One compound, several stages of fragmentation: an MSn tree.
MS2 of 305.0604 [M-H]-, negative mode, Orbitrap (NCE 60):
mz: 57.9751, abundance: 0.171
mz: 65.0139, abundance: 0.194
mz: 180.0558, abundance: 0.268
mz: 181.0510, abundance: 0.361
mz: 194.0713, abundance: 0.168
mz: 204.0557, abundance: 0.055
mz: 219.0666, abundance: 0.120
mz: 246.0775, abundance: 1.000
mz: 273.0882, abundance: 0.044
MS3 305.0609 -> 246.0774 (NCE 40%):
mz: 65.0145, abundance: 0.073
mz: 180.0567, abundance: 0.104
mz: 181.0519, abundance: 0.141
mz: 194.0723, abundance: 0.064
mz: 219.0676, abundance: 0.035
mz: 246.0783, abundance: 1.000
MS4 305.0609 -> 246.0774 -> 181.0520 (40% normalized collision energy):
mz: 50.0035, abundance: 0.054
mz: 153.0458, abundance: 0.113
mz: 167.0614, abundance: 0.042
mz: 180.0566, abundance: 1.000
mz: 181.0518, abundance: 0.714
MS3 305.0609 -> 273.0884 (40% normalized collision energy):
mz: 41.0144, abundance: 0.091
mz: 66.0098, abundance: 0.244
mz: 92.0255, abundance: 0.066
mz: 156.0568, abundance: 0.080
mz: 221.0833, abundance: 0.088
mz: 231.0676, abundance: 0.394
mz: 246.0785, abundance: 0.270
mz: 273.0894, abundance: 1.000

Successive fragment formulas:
C15H9N6S- -(CHNS)-> C14H8N5-
C15H9N6S- -(S)-> C15H9N6-
{"formula": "C15H10N6S", "name": "3-methyl-1-(1H-1,2,4-triazol-5-ylsulfanyl)pyrido[1,2-a]benzimidazole-4-carbonitrile", "smiles": "Cc1cc(Sc2ncn[nH]2)n2c(nc3ccccc32)c1C#N"}
